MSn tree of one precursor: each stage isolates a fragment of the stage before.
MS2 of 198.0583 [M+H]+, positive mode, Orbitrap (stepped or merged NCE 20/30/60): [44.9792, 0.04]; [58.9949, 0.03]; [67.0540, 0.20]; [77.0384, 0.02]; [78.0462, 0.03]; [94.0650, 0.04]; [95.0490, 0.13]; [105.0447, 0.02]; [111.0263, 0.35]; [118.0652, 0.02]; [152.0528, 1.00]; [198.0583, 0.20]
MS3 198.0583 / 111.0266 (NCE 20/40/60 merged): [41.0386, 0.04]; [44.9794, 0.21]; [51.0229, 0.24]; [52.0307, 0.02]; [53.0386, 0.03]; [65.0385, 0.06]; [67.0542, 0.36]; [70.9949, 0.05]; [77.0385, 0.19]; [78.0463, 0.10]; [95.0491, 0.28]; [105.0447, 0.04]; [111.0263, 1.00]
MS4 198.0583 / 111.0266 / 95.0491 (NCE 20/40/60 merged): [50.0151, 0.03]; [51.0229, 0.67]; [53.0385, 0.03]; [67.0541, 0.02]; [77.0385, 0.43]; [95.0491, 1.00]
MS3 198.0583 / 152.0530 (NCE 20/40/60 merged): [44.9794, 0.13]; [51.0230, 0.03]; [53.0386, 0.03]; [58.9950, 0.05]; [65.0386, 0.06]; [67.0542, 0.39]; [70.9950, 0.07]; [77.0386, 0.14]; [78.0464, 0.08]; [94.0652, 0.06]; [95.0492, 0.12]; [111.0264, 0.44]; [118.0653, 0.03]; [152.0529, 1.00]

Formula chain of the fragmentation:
C9H12NO2S+, minus C3H5NO2 gives C6H7S+
C9H12NO2S+, minus CH2O2 gives C8H10NS+
Identify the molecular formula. C9H11NO2S. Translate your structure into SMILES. Cc1nc2c(s1)CCCC2C(=O)O.
